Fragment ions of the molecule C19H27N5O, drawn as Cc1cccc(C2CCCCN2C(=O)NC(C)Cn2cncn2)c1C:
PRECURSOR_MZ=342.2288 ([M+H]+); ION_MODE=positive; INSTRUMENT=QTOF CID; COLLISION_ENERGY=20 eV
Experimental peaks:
[342.2296, 20],
[273.1968, 100],
[216.1392, 13],
[190.1600, 16],
[173.1331, 3],
[153.0781, 2],
[133.0655, 29],
[127.0987, 33]
